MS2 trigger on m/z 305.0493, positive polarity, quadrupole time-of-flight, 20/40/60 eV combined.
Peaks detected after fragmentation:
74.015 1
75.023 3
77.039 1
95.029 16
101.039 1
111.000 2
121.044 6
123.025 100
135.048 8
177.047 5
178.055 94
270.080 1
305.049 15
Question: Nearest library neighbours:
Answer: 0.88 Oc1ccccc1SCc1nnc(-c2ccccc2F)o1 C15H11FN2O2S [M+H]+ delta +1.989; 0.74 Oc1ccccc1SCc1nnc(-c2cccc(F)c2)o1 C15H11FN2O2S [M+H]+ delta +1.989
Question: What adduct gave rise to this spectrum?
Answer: [M+H]+
Question: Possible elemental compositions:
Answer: C15H10ClFN2O2 (+1.8 ppm), C13H6F6N2 (-4.9 ppm), C8H7ClF2N8O (+6.8 ppm), C12H10F2O7 (+8.4 ppm); 70 CHNOPSFCl formulas within 10 ppm
Question: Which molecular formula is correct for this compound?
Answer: C15H10ClFN2O2
Question: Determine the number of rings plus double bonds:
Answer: 11
Question: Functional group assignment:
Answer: benzene ring; aryl fluoride; aryl chloride
Question: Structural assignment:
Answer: Fc1ccccc1-c1nnc(COc2ccccc2Cl)o1
Question: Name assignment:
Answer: 2-[(2-chlorophenoxy)methyl]-5-(2-fluorophenyl)-1,3,4-oxadiazole
